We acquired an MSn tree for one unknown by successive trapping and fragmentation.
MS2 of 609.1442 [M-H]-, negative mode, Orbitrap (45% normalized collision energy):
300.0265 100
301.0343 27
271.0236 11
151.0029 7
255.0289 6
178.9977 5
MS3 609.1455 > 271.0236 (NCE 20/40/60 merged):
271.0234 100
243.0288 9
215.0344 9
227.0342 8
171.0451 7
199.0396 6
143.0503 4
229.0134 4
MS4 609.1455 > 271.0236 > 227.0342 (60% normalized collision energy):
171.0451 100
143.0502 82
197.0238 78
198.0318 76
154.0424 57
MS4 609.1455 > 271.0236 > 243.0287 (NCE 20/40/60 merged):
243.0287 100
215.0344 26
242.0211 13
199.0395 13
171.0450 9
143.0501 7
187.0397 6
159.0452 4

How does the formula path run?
C27H29O16- -(C13H22O10)-> C14H7O6- -(CO2)-> C13H7O4-
C27H29O16- -(C13H22O10)-> C14H7O6- -(CO)-> C13H7O5-
formula: C27H30O16
smiles: CC1OC(OCC2OC(Oc3c(-c4ccc(O)c(O)c4)oc4cc(O)cc(O)c4c3=O)C(O)C(O)C2O)C(O)C(O)C1O
name: RUTIN
